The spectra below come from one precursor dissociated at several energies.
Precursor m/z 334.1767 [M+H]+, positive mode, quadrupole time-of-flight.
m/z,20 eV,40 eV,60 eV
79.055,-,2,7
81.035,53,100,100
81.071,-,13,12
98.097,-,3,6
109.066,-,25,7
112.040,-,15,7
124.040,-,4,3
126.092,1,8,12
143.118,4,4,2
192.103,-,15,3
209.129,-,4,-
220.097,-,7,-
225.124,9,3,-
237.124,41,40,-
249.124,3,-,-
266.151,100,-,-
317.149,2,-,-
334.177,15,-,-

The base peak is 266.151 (C13H20N3O3+) when the collision energy is low and 81.035 (C5H5O+) when it is high.
formula	C17H23N3O4
smiles	CC1CCC(C(N)=O)CN1C(=O)C1CC(=O)N(Cc2ccco2)C1
